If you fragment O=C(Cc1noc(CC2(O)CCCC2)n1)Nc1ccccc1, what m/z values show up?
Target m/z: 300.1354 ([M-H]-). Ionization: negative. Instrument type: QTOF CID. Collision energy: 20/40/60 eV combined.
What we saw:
83.0242:0.02[C3H3N2O-]  92.0497:0.22[C6H6N-]  117.0456:0.05  174.0673:1.00[C9H8N3O-]  175.0508:0.12[C9H7N2O2-]  216.0780:0.21[C11H10N3O2-]  300.1352:0.31[C16H18N3O3-]
